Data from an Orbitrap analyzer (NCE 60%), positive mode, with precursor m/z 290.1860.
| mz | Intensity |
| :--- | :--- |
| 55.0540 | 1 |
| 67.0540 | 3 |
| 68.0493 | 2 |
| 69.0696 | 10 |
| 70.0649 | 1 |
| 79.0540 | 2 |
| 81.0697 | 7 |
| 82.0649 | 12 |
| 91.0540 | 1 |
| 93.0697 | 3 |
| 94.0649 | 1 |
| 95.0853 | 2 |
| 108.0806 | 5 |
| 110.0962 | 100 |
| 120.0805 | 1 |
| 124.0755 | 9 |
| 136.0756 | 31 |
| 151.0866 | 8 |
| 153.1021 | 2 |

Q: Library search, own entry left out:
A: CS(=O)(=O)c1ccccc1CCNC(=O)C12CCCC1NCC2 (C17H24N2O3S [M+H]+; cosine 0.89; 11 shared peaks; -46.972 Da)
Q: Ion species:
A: [M+H]+
Q: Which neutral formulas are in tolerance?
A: C16H23N3O2 (-1.0 ppm), C11H24ClN7 (+1.9 ppm), C9H23N9S (-3.4 ppm), C11H23F4N3O (+3.5 ppm), C9H20FN9O (+4.3 ppm)
Q: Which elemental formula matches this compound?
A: C16H23N3O2
Q: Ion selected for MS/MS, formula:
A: C16H24N3O2+
Q: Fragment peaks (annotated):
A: 136.0756 C8H10NO+; 124.0755 C7H10NO+; 110.0962 C7H12N+; 82.0649 C5H8N+; 69.0696 C5H9+
Q: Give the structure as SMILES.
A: COc1cc(CCNC(=O)C23CCCC2NCC3)ccn1
